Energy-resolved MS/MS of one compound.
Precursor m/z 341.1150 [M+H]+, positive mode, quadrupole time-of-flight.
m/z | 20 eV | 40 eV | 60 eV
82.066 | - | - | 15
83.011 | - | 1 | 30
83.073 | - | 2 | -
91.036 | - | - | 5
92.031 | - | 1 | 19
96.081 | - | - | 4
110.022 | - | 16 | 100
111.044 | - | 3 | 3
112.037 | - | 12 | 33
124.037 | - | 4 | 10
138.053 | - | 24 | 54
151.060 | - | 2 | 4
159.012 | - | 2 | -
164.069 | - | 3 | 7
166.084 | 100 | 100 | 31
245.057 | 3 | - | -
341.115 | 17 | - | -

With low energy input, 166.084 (C7H11F3N+) is the prominent product ion; with high energy input, 110.022 (C3H3F3N+) is.
Fragments	166.084 C7H11F3N+, 138.053 C5H7F3N+, 112.037 C3H5F3N+, 110.022 C3H3F3N+, 92.031 C3H4F2N+, 83.011 C2H2F3+, 82.066 C5H8N+
Formula	C13H19F3N2O3S
Smiles	S(=O)(=O)(NC1CCN(CC(F)(F)F)CC1)c1cc(C)oc1C
Name	2,5-dimethyl-N-[1-(2,2,2-trifluoroethyl)piperidin-4-yl]furan-3-sulfonamide
